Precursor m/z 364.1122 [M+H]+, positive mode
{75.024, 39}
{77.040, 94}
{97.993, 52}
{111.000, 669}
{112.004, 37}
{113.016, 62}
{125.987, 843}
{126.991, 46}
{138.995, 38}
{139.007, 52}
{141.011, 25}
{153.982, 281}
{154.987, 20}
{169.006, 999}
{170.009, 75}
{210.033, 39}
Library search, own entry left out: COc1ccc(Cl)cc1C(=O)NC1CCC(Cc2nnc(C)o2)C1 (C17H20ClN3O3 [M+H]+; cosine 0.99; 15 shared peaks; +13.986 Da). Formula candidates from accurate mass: C16H20ClF2NO4 (+0.1 ppm), C13H22F4NO2PS (+1.2 ppm), C19H19ClFNO3 (+3.2 ppm); 110 CHNOPSFCl formulas within 10 ppm. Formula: C19H19ClFNO3. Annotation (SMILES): COc1ccc(Cl)cc1C(=O)N1CCC(Oc2cccc(F)c2)CC1. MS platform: Bruker timsTOF Pro 2. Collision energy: 60 eV. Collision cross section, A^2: 187.4.
